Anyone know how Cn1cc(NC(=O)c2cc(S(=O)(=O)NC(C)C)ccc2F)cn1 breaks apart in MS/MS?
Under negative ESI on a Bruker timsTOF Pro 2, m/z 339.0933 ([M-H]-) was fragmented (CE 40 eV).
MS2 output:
63.9626 = 0.06, 64.9702 = 0.08, 91.0190 = 0.04, 110.0174 = 0.25, 111.0254 = 0.20, 122.0282 = 1.00, 157.9836 = 0.08, 216.0505 = 0.35
Collision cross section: 181.4
